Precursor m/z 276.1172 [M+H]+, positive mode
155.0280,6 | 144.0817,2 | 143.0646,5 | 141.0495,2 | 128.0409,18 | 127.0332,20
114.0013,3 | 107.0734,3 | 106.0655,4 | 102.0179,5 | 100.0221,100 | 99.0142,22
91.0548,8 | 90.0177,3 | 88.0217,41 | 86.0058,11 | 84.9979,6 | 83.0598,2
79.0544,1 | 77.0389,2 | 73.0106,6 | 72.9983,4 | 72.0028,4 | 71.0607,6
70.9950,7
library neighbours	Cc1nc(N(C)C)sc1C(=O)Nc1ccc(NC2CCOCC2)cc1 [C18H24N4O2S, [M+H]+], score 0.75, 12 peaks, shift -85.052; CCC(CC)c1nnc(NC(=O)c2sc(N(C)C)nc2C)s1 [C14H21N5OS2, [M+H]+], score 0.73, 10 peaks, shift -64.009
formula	C14H17N3OS
precursor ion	C14H18N3OS+
smiles	Cc1cccc(NC(=O)c2sc(N(C)C)nc2C)c1
instrument	Bruker timsTOF Pro 2
collision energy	60 eV
ccs	166.8
